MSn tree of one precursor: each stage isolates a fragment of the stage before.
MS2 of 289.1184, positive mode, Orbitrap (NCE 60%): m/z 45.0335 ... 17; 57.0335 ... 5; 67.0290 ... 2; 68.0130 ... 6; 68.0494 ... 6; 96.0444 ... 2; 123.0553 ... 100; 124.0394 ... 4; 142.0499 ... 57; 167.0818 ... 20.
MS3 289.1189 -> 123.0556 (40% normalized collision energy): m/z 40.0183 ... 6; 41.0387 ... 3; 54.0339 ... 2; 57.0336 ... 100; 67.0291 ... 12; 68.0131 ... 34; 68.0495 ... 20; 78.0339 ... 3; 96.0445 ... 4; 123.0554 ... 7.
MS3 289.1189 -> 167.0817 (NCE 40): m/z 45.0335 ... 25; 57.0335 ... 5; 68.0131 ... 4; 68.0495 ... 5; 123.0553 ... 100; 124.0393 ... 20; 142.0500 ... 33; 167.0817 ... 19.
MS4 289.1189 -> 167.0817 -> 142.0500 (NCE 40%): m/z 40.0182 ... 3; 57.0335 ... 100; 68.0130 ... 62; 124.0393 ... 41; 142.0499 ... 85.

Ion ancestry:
C15H17N2O4+ -(C9H10O3)-> C6H7N2O+
C15H17N2O4+ -(C7H6O2)-> C8H11N2O2+
Adduct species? [M+H]+. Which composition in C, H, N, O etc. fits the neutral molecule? C15H16N2O4. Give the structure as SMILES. CCc1ocnc1C(=O)N1CCOc2cc(O)ccc2C1.
